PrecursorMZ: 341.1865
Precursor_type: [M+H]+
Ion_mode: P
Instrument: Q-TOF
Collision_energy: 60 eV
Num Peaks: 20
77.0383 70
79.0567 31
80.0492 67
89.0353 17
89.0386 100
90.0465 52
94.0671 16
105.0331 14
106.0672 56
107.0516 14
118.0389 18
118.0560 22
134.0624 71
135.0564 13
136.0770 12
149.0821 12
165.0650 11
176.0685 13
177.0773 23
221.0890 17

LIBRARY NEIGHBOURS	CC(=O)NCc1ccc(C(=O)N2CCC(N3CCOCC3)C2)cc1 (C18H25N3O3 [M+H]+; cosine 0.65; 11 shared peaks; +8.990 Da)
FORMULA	C20H24N2O3
FRAGMENTS	134.0624 C8H8NO+; 89.0386 C7H5+; 77.0383 C6H5+
DIAGNOSTIC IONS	105.0331 = benzoyl, 77.0383 = phenyl
SMILES	CC(=O)NCc1ccc(C(=O)Nc2cc(C(C)(C)C)ccc2O)cc1
NAME	N-(5-tert-butyl-2-hydroxyphenyl)-4-(acetamidomethyl)benzamide
